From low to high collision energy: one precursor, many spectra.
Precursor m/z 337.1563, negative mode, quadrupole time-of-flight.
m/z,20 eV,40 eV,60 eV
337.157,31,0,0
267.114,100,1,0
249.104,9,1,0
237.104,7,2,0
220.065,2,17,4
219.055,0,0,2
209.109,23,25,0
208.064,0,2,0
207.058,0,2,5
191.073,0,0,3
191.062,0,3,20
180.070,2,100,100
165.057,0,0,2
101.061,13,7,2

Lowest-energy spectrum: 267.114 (C16H15N2O2-) on top. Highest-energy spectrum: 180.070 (C12H8N2-) on top.
Question: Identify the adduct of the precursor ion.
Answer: [M-H]-
Question: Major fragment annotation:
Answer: 267.114 C16H15N2O2-, 220.065 C14H8N2O-, 209.109 C14H13N2-, 191.062 C13H7N2-, 180.070 C12H8N2-, 101.061 C5H9O2-
Question: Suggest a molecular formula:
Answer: C20H22N2O3
Question: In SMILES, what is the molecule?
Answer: CCn1c2ccccc2c2cc(NC(=O)C(O)C3(O)CCC3)ccc21
